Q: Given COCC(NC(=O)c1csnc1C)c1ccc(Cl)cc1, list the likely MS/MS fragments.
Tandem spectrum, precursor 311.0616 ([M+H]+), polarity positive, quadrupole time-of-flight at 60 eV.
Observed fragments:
| m/z | Relative intensity |
| --- | --- |
| 77.0391 | 18 |
| 84.9750 | 27 |
| 91.0550 | 75 |
| 101.0394 | 99 |
| 102.0469 | 100 |
| 105.0703 | 14 |
| 115.0546 | 11 |
| 119.0495 | 18 |
| 125.0161 | 21 |
| 126.0014 | 77 |
| 134.0737 | 33 |
| 137.0160 | 60 |
CCS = 170.0
